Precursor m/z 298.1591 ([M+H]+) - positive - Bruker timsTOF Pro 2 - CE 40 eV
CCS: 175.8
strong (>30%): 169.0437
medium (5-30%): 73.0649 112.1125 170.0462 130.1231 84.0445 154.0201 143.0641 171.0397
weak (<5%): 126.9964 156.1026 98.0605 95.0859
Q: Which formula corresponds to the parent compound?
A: C14H23N3O2S
Q: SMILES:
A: C1(C)(C)CN(C(=O)Nc2ncc(C(C)C)s2)CC(C)O1
